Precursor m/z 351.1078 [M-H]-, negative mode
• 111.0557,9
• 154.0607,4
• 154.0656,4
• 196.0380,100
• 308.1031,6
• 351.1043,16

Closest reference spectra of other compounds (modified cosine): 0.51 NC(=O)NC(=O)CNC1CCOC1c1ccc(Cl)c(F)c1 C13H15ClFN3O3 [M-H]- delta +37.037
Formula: C16H15F3N4O2
Which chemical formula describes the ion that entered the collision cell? C16H14F3N4O2-
Which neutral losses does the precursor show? CHNO (isocyanic acid) to 308.1031
RDBE: 10
Give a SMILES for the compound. NC(=O)N1CCC(NC(=O)c2cnc3ccccc3c2C(F)(F)F)C1
MS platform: Bruker timsTOF Pro 2
Energy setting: 20 eV
CCS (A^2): 178.6
